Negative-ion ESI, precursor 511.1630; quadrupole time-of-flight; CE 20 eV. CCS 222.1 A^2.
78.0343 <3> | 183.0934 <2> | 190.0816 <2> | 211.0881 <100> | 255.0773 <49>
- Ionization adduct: [2M-H]-
- What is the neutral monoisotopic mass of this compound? 256.0848
- Predicted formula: C14H12N2O3
- The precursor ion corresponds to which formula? C28H23N4O6-
- Anyone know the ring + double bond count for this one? 10
- Canonical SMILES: O=C(NC(C(=O)O)c1ccccc1)c1ccncc1
